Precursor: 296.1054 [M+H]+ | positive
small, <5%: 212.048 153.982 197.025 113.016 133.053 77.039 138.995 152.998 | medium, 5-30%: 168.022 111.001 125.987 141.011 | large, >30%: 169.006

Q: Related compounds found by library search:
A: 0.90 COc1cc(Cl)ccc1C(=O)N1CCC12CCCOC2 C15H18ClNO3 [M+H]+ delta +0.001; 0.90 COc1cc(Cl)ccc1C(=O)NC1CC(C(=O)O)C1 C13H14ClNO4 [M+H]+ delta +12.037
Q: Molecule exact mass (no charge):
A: 295.0975
Q: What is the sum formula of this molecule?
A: C15H18ClNO3
Q: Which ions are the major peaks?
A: 212.048 C10H11ClNO2+, 169.006 C8H6ClO2+, 168.022 C8H7ClNO+, 153.982 C7H3ClO2+, 141.011 C7H6ClO+, 125.987 C6H3ClO+, 111.001 C6H4Cl+
Q: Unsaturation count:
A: 7
Q: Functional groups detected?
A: amide, methoxy, benzene ring, morpholine, aryl chloride
Q: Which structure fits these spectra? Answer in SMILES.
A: COc1cc(Cl)ccc1C(=O)N1CCOCC1C1CC1
Q: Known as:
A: 4-(4-chloro-2-methoxybenzoyl)-3-cyclopropylmorpholine
Q: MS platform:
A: Bruker timsTOF Pro 2
Q: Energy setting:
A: 40 eV
Q: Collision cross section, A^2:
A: 165.2
